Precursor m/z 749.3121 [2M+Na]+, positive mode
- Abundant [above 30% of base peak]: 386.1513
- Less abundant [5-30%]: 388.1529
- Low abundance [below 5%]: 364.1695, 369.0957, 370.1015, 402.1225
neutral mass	363.1617
formula	C18H25N3O3S
instrument	Bruker timsTOF Pro 2
collision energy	40 eV
ccs	260.8
